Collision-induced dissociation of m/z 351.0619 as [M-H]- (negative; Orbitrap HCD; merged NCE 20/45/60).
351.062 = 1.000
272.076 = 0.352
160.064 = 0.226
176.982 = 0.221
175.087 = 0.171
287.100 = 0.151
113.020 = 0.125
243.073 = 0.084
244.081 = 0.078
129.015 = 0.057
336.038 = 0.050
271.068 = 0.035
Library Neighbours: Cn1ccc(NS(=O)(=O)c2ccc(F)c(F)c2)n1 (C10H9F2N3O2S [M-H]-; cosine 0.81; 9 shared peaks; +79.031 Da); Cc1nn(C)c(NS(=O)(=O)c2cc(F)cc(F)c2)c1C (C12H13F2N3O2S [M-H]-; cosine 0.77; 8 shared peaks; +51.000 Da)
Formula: C16H14F2N2O3S
Precursor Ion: C16H13F2N2O3S-
Fragments: 336.038 C15H10F2N2O3S-, 175.087 C10H11N2O-, 160.064 C9H8N2O-, 113.020 C6H3F2-
Groups: lactam; aniline nitrogen; sulfonamide; benzene ring; aryl fluoride
Smiles: CN1C(=O)CCc2cc(NS(=O)(=O)c3cc(F)cc(F)c3)ccc21
